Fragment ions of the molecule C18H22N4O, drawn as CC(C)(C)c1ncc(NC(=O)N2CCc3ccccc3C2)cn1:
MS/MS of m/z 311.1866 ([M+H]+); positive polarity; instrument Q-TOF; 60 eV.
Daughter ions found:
95.024 (14), 105.070 (5, C8H9+), 115.055 (10, C9H7+), 122.035 (44, C5H4N3O+), 134.035 (7, C6H4N3O+), 135.043 (35, C6H5N3O+), 137.071 (13), 142.065 (12, C10H8N+), 148.051 (90, C7H6N3O+), 162.067 (52, C8H8N3O+), 163.074 (100, C8H9N3O+), 178.098 (62, C9H12N3O+)
CCS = 186.0
